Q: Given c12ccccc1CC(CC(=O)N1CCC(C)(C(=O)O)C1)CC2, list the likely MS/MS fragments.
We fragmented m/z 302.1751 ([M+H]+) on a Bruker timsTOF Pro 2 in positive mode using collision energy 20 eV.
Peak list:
ProductMz	norm. int. (%)	ion
84.0815	8	C5H10N+
112.0764	8	C6H10NO+
129.0705	25	C10H9+
130.0867	94	C6H12NO2+
256.1703	3	C17H22NO+
302.1760	100	C18H24NO3+
